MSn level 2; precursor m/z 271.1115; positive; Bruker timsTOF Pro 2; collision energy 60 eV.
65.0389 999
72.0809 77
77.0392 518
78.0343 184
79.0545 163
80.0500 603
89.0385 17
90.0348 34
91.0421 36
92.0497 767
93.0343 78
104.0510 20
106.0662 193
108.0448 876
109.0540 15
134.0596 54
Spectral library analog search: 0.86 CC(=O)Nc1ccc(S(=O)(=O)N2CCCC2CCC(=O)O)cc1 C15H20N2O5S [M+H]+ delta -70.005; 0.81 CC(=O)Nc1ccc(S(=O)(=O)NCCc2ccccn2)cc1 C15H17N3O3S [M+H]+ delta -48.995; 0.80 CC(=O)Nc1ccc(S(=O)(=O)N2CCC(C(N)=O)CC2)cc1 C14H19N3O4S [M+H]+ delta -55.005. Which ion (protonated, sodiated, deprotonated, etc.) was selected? [M+H]+. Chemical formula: C12H18N2O3S. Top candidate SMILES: CCN(CC)S(=O)(=O)c1ccc(NC(C)=O)cc1.
